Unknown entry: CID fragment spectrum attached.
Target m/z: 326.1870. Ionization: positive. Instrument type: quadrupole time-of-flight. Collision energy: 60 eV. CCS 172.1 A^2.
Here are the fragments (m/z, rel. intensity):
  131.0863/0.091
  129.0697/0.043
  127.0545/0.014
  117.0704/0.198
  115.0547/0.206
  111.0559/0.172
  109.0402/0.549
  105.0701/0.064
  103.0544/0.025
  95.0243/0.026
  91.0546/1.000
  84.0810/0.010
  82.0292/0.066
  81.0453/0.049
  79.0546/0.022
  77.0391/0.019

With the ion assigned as [M+H]+, the free molecule has mass 326.1870 - 1.0073 = 325.1797.
Formula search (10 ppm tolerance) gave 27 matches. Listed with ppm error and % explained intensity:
C16H24FN3O3 -1.4 ppm, 99%
C19H23N3O2 +2.1 ppm, 100%
C14H24ClN7 +4.8 ppm, 90%
C12H20FN9O +6.9 ppm, 100%
C16H27N3O2S -8.2 ppm, 99%
Tie-break: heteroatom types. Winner C19H23N3O2 (+2.1 ppm, RDBE 10); runner-up C12H20FN9O needs more element kinds.
What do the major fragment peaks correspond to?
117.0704 C9H9+, loss of C10H15N3O2
115.0547 C9H7+, loss of C10H17N3O2
111.0559 C5H7N2O+, loss of C14H17NO
109.0402 C5H5N2O+, loss of C14H19NO
91.0546 C7H7+, loss of C12H17N3O2; benzyl/tropylium
Bond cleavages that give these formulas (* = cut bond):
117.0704 *C(*)CCc1ccccc1
115.0547 *C(*)CCc1ccccc1
111.0559 *c1ccnc(OC)n1
109.0402 *c1ccnc(OC)n1
So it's COc1nccc(C(=O)N2CCCCC2CCc2ccccc2)n1, which fits C19H23N3O2.
